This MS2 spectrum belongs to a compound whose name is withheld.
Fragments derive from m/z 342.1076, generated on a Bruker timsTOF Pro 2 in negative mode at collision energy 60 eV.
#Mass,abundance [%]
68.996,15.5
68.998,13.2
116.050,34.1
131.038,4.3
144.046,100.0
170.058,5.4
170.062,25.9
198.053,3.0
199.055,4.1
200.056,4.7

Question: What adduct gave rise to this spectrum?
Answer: [M-H]-
Question: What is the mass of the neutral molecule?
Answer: 343.1144
Question: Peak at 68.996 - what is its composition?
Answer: CF3-
Question: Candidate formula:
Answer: C15H16F3N3O3
Question: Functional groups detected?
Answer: alcohol, urea, benzene ring, pyridine, trifluoromethyl
Question: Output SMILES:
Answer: CN(CC(O)C(F)(F)F)C(=O)NCc1cc(=O)[nH]c2ccccc12
